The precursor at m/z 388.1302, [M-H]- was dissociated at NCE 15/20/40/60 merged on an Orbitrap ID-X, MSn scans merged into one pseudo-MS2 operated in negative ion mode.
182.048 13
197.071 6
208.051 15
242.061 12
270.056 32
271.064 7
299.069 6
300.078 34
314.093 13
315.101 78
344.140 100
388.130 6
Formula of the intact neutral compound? C22H19N3O4. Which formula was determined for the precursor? C22H18N3O4-. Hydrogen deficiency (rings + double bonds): 15. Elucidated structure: CCOc1ccc(-c2[nH]nc3nc(-c4cccc(OC)c4)cc(C(=O)O)c23)cc1. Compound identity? 3-(4-ethoxyphenyl)-6-(3-methoxyphenyl)-1H-pyrazolo[3,4-b]pyridine-4-carboxylic acid.
